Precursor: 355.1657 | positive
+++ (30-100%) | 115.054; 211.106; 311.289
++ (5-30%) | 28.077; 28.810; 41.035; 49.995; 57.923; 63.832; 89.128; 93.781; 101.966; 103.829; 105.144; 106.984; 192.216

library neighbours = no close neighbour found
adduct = [M+H]+
candidate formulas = C20H22N2O4 (+1.3 ppm), C20H22F4O (-6.4 ppm), C9H23F4N6O2P (+7.9 ppm), C18H21F3N2O2 (+8.2 ppm); 66 CHNOPSFCl formulas within 10 ppm
formula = C20H22N2O4
precursor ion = C20H23N2O4+
fragments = 211.106 C10H15N2O3+, 115.054 C9H7+
rdbe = 11
smiles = COC(=O)c1c(C)[nH]c(C(=O)N(C)C(C)c2cc3ccccc3o2)c1C
instrument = Bruker timsTOF Pro 2
collision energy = stepped 20/40/60 eV
ccs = 267.5
